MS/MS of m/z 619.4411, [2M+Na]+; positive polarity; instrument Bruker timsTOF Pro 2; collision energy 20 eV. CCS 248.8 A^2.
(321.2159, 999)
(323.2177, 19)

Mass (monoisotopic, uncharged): 298.2256. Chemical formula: C16H30N2O3. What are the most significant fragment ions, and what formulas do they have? 321.2159 C16H30N2NaO3+.
